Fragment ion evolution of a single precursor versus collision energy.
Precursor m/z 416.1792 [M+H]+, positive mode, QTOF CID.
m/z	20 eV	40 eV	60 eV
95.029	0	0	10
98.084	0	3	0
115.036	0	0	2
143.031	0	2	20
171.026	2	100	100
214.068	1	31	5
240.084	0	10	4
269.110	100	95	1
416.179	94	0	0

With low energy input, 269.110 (C13H15F2N2O2+) is the prominent product ion; with high energy input, 171.026 (C8H5F2O2+) is.
1. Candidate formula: C22H23F2N3O3
2. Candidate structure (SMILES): O=C(c1cccc(OC(F)F)c1)N1CCN(CC(=O)N2CCc3ccccc32)CC1
3. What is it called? 2-{4-[3-(difluoromethoxy)benzoyl]piperazin-1-yl}-1-(2,3-dihydro-1H-indol-1-yl)ethan-1-one
